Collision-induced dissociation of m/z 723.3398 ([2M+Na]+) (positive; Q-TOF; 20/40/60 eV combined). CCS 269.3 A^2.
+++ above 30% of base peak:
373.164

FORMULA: C20H22N4O2
RDBE: 12
